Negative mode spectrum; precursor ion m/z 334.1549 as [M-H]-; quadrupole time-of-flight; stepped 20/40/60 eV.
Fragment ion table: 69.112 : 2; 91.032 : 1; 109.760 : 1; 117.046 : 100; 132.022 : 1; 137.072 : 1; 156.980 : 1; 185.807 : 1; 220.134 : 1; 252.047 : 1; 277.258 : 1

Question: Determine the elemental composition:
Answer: C20H21N3O2
Question: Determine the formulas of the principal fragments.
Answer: 117.046 C7H5N2-
Question: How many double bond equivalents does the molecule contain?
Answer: 12
Question: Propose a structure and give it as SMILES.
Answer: O=C(Nc1ccc(Cn2cnc3ccccc32)cc1)C1CCOCC1
